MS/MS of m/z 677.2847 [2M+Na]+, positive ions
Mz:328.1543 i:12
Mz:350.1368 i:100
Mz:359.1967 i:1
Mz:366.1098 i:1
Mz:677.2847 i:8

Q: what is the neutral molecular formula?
C19H21NO4
Composition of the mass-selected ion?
C38H42N2NaO8+
Instrument:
Bruker timsTOF Pro 2
Which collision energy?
20/40/60 eV combined
Collision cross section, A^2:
248.5
